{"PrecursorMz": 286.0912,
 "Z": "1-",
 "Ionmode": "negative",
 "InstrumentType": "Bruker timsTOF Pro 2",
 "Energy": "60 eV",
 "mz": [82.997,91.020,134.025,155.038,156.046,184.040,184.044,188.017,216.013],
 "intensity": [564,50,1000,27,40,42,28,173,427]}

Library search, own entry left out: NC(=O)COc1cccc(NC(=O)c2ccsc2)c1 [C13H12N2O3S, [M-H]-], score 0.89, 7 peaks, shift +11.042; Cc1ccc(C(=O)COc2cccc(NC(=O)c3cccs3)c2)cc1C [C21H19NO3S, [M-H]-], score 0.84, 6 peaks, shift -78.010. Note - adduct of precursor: [M-H]-. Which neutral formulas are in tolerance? C16H17NO2S (+1.7 ppm), C7H18ClN5O5 (-4.1 ppm), C11H18ClN5S (+4.6 ppm), C8H13F4N5O2 (-7.2 ppm), C9H17F3N3O2P (-9.0 ppm); 31 CHNOPSFCl formulas within 10 ppm. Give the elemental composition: C16H17NO2S. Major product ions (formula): 216.013 C11H6NO2S-; 188.017 C10H6NOS-; 156.046 C10H6NO-; 134.025 C7H4NO2-; 91.020 C6H3O-; 82.997 C4H3S-. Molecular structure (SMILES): O=C(Nc1cccc(OC2CCCC2)c1)c1ccsc1.
